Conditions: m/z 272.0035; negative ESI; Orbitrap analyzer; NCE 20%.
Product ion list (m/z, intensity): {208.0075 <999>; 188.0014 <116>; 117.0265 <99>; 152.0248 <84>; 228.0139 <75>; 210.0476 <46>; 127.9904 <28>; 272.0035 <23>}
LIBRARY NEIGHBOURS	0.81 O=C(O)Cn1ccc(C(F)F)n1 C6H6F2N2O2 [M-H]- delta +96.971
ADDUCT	[M-H]-
FORMULA	C10H6ClF2N3O2
SMILES	O=C(O)c1cnn(-c2ncccc2Cl)c1C(F)F
